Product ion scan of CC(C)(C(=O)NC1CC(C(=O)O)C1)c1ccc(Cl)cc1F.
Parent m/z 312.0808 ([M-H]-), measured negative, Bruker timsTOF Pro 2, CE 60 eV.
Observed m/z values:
143.038/15
158.062/4
167.028/3
178.006/4
179.014/100
194.036/17
CCS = 191.5
